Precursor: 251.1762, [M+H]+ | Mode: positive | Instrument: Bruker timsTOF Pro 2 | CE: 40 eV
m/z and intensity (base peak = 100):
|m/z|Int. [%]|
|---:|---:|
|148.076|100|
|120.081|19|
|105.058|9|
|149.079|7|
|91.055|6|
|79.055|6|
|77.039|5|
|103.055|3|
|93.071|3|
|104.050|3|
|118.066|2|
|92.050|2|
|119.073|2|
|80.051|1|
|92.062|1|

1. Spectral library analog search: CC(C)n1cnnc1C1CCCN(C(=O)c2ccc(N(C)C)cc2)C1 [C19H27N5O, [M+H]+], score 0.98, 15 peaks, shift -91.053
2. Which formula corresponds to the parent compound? C14H22N2O2
3. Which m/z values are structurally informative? 77.039 = phenyl
4. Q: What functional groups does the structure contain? amide; alcohol; aniline nitrogen; benzene ring
5. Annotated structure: CC(C)C(CO)NC(=O)c1ccc(N(C)C)cc1
